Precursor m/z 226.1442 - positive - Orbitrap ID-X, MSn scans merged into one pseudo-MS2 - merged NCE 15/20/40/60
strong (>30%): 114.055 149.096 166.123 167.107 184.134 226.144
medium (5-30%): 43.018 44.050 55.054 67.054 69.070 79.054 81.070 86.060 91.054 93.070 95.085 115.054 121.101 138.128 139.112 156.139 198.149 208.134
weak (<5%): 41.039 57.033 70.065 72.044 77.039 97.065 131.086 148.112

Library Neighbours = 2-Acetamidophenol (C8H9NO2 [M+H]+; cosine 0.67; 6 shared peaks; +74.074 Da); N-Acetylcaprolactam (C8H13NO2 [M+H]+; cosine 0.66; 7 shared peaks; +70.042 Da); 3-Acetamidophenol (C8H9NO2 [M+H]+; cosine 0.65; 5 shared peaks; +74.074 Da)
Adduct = [M+H-H2O]+
Neutral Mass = 243.1471
Candidate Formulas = C12H21NO4 (+1.8 ppm), C13H17N5 (-3.7 ppm)
Formula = C12H21NO4
Rdbe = 3
Class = Fatty Acyls / Fatty acids and conjugates
Smiles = C(CCC(=O)C(C)NC(C)=O)CC(C)C(=O)O
